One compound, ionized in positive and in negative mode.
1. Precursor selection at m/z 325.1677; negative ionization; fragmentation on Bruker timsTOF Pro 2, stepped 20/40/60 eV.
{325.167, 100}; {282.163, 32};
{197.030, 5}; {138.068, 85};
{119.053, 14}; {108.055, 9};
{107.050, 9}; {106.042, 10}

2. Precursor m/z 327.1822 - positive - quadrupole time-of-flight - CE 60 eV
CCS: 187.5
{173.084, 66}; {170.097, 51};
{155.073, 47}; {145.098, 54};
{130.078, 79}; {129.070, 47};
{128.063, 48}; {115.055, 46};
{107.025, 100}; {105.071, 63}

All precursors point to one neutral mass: 326.1750 from 325.1677 as [M-H]-, 326.1749 from 327.1822 as [M+H]+.
Formula: C18H22N4O2. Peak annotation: from the [M-H]- precursor, 138.068 C6H8N3O-; 106.042 C5H4N3-. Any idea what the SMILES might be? COCc1cc(NC(=O)N2CCc3c(C)cc(C)cc3C2)ncn1. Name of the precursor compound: N-[6-(methoxymethyl)pyrimidin-4-yl]-5,7-dimethyl-1,2,3,4-tetrahydroisoquinoline-2-carboxamide.
